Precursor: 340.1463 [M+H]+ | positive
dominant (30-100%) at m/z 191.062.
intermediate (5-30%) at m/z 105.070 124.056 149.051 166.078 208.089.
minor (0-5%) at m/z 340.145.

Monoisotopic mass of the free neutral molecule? 339.1383
Candidate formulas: C10H21N5O8 (0.0 ppm), C12H23F5NO2P (+1.1 ppm), C16H19F2N3O3 (-1.3 ppm), C19H18FN3O2 (+2.1 ppm), C19H21N3OS (-4.5 ppm); 52 CHNOPSFCl formulas within 10 ppm
Which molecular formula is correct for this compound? C19H18FN3O2
What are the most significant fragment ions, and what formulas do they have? 208.089 C10H11FN3O+; 191.062 C10H8FN2O+; 166.078 C8H9FN3+; 124.056 C7H7FN+; 105.070 C8H9+
Identify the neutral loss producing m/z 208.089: C9H8O
SMILES: Cc1nc(C(NC(=O)Cc2ccccc2C)c2ccccc2F)no1
Instrument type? Bruker timsTOF Pro 2
Collision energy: 20 eV
CCS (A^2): 174.2
